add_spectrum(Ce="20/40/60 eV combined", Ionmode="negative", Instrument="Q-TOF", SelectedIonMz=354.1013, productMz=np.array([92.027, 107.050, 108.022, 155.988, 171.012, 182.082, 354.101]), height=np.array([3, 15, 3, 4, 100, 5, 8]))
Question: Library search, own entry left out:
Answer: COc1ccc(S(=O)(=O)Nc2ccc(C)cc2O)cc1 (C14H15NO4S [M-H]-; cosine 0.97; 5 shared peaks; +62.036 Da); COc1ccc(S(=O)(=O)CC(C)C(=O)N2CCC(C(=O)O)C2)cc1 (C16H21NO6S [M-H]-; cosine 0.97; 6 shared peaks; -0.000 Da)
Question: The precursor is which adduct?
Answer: [M-H]-
Question: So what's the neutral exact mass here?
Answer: 355.1090
Question: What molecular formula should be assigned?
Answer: C16H21NO6S
Question: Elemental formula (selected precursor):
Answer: C16H20NO6S-
Question: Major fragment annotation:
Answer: 182.082 C9H12NO3-, 171.012 C7H7O3S-, 155.988 C6H4O3S-, 107.050 C7H7O-
Question: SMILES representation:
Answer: COc1ccc(S(=O)(=O)CC(C)C(=O)N2CCCC2C(=O)O)cc1
